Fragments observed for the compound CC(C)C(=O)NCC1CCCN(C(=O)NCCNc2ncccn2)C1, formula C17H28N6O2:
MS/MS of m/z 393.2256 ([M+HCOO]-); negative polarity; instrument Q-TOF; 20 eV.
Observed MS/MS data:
163.062, 33 C7H7N4O-; 183.150, 18 C10H19N2O-; 347.219, 100 C17H27N6O2-; 393.224, 6
